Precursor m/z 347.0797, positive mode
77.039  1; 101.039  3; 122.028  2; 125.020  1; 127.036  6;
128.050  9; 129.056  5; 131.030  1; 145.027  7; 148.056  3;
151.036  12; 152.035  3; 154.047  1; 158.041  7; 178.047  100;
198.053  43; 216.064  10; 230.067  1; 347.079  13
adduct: [M+H]+
formula: C13H13F3N4O2S
fragments: 145.027 C7H4F3+
smiles: O=S(=O)(NCc1cn(-c2ccccc2C(F)(F)F)nn1)C1CC1
instrument: Bruker timsTOF Pro 2
collision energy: 20/40/60 eV combined
ccs: 171.6
